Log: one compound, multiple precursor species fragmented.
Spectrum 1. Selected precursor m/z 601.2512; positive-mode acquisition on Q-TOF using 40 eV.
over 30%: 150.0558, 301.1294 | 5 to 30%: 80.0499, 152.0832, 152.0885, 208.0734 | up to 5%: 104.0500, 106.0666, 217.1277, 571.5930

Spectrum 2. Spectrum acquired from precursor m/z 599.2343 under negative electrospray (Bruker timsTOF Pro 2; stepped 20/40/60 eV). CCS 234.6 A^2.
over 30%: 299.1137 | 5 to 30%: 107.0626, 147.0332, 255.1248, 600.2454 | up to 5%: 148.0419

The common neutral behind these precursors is 300.1220 from 601.2512 as [2M+H]+, 300.1208 from 599.2343 as [2M-H]-.
{"formula": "C15H16N4O3", "fragments": "from the [2M-H]- precursor, 299.1137 C15H15N4O3-, 255.1248 C14H15N4O-, 148.0419 C8H6NO2-, 107.0626 C6H7N2-", "smiles": "C(=O)(NC(Cc1ccncc1)C(=O)O)c1cnc(C)nc1C", "name": "2-[(2,4-dimethylpyrimidin-5-yl)formamido]-3-(pyridin-4-yl)propanoic acid"}
